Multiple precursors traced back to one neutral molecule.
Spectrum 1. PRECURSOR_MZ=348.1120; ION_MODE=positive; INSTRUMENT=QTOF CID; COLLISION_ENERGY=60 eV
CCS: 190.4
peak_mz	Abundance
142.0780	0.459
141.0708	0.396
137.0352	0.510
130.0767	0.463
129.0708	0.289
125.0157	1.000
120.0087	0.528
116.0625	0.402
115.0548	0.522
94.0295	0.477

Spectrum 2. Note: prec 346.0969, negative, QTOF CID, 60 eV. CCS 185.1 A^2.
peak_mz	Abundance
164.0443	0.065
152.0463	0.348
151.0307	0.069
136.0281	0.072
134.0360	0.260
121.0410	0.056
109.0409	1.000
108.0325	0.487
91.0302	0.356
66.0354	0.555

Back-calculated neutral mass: 347.1047 from 348.1120 as [M+H]+; 347.1042 from 346.0969 as [M-H]-.
FORMULA: C17H18ClN3O3
FRAGMENTS: from the [M-H]- precursor, 152.0463 C6H6N3O2-; 134.0360 C6H4N3O-; 109.0409 C5H5N2O-; 91.0302 C5H3N2-; 66.0354 C4H4N-
SMILES: NC(=O)c1c[nH]c(C(=O)N2CC(CO)C(c3ccc(Cl)cc3)C2)c1
